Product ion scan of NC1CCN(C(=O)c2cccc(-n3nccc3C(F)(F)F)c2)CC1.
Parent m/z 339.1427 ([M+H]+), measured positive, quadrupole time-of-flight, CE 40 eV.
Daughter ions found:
116.0507:3 184.0378:4 191.0427:9 211.0491:37[C10H6F3N2+] 239.0437:100[C11H6F3N2O+]
Ion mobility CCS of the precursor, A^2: 176.1
